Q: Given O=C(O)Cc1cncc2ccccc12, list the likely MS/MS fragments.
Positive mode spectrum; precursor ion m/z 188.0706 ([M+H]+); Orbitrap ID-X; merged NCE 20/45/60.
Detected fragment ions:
115.054 / 13%;
116.062 / 10%;
142.065 / 8% (C10H8N+);
143.073 / 69% (C10H9N+);
144.081 / 4% (C10H10N+);
170.060 / 7% (C11H8NO+);
188.071 / 100% (C11H10NO2+)
